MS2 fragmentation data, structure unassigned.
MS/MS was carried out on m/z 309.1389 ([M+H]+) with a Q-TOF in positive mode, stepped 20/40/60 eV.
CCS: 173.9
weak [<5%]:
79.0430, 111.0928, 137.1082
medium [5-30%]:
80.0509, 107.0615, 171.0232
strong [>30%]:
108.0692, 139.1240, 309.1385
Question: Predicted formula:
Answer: C14H20N4O2S
Question: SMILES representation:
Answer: CCc1nn(C)c(CC)c1S(=O)(=O)Nc1cnccc1C
